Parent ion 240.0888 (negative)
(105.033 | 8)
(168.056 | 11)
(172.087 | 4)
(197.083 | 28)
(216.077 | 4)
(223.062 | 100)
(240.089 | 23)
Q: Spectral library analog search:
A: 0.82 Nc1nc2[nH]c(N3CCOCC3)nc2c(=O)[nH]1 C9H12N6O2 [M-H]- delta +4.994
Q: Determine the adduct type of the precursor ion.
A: [M-H]-
Q: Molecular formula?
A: C12H11N5O
Q: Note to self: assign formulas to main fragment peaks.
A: 223.062 C12H7N4O-, 197.083 C11H9N4-, 105.033 C5H3N3-
Q: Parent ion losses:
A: H3N (ammonia) to 223.062
Q: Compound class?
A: Organoheterocyclic compounds / Pyrrolopyrimidines
Q: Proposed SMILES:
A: Nc1nc(=O)c2[nH]cc(Cc3cccnc3)c2[nH]1
Q: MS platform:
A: Orbitrap ID-X
Q: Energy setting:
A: 30% (normalized)
